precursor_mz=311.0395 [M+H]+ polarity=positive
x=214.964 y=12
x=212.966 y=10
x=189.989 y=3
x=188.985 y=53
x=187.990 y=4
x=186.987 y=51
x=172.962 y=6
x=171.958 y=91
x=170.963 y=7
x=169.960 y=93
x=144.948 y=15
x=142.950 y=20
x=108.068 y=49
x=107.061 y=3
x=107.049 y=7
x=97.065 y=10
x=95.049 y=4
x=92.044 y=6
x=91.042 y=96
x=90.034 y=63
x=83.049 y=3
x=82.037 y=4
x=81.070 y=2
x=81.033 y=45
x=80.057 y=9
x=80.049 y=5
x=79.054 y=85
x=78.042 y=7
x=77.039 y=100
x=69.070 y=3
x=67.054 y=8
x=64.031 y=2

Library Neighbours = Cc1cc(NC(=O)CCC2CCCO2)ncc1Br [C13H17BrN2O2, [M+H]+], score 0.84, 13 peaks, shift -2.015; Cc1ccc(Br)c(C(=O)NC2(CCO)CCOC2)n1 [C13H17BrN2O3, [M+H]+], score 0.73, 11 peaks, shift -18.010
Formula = C13H15BrN2O2
Fragments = 186.987 C6H8BrN2+, 169.960 C6H5BrN+, 108.068 C6H8N2+, 91.042 C6H5N+, 90.034 C6H4N+, 81.033 C5H5O+, 79.054 C6H7+, 77.039 C6H5+
Smiles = C12CCC(CC1C(=O)Nc1ncc(Br)cc1C)O2
Name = N-(5-bromo-3-methylpyridin-2-yl)-7-oxabicyclo[2.2.1]heptane-2-carboxamide
Instrument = Bruker timsTOF Pro 2
Collision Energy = 60 eV
Ccs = 158.3
